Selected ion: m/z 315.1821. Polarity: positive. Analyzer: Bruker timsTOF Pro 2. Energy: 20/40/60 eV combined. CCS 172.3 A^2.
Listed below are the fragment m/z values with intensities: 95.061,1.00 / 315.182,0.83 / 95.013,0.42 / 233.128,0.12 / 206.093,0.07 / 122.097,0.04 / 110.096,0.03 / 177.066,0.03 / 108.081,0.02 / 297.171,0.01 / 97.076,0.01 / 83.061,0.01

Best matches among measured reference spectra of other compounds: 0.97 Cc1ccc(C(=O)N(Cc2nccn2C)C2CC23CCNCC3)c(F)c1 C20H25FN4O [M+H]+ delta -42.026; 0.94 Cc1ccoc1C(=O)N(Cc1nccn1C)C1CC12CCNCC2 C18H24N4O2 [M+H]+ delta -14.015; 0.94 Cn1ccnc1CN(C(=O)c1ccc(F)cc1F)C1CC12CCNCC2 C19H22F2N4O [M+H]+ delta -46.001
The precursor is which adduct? [M+H]+
Monoisotopic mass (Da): 314.1743
Formula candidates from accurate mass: C17H22N4O2 (+1.7 ppm), C11H24F2N4O4 (-5.5 ppm), C16H26O6 (+6.0 ppm); 28 CHNOPSFCl formulas within 10 ppm
Write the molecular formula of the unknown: C17H22N4O2
Annotate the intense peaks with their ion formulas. 233.128 C13H17N2O2+; 206.093 C10H12N3O2+; 122.097 C8H12N+; 110.096 C7H12N+; 95.061 C5H7N2+; 95.013 C5H3O2+
Detected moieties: amide; secondary amine; piperidine; furan; imidazole
SMILES: c1cn(C)c(CN(C(=O)c2ccoc2)C2CC23CCNCC3)n1
